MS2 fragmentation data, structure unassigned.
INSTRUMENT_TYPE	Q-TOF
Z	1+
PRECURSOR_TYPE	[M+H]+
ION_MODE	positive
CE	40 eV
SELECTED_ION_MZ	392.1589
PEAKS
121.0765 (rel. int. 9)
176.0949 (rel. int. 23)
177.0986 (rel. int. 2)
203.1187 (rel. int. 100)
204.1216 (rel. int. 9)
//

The [M+H]+ assignment implies a neutral mass of 392.1589 - 1.0073 = 391.1516 Da.
Formula: C20H20F3N3O2, +2.2 ppm, RDBE 11 (one of 112 candidates at 10 ppm).
Given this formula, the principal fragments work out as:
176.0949 C10H12N2O+, loss of C10H9F3NO
121.0765 C7H9N2+, loss of C13H12F3NO2
Matched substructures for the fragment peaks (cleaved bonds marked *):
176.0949 *Nc1ccc(N2CCCC2=O)cc1
The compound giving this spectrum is 2-{[4-(2-oxopyrrolidin-1-yl)phenyl]amino}-N-[2-(trifluoromethyl)phenyl]propanamide, C20H20F3N3O2, SMILES CC(Nc1ccc(N2CCCC2=O)cc1)C(=O)Nc1ccccc1C(F)(F)F.
